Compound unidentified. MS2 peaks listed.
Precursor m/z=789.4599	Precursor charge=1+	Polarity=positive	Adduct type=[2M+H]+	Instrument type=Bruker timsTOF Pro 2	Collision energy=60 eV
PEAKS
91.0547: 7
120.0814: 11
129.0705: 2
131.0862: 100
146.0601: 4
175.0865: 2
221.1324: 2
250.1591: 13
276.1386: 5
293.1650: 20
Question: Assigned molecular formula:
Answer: C24H30N2O3
Question: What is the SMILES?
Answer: O=C(NCc1ccc(COC2CCOCC2)cc1)NCc1ccc(C2CC2)cc1
